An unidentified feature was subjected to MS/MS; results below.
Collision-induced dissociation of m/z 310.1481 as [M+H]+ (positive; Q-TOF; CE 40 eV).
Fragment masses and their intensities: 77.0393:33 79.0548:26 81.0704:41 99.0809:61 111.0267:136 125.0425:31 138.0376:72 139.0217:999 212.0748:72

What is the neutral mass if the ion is [M+H]+? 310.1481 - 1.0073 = 309.1408 Da.
24 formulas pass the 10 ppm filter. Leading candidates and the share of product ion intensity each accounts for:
C16H23NO3S +3.1 ppm, 100%
C10H24N5O2PS +6.4 ppm, 100%
C9H20FN7O2S +8.1 ppm, 100%
Coverage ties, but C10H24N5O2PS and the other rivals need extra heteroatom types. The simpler C16H23NO3S is right (+3.1 ppm; RDBE 6).
With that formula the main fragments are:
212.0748 C10H14NO2S+, loss of C6H10O
139.0217 C7H7OS+, loss of C9H17NO2
138.0376 C7H8NS+, loss of C9H16O3
111.0267 C6H7S+, loss of C10H17NO3
99.0809 C6H11O+, loss of C10H13NO2S
81.0704 C6H9+, loss of C10H15NO3S
Substructures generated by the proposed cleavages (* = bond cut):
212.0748 *N(C(=O)c1cc(C)sc1C)C1COC1
139.0217 *C(=O)c1cc(C)sc1C
111.0267 *c1cc(C)sc1C
99.0809 *CC1CCOCC1
Formula C16H23NO3S - structure Cc1cc(C(=O)N(CC2CCOCC2)C2COC2)c(C)s1.
